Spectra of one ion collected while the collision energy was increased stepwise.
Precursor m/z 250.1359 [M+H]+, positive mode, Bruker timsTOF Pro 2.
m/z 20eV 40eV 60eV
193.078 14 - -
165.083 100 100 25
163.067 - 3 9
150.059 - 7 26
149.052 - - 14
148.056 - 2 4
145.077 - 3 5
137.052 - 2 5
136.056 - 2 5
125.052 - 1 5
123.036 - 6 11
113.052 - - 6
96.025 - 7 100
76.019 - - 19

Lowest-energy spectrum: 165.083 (C9H10FN2+) on top. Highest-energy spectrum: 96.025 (C5H3FN+) on top.
formula: C13H16FN3O
smiles: O=C(NC1CC1)C1CCCN1c1ncccc1F
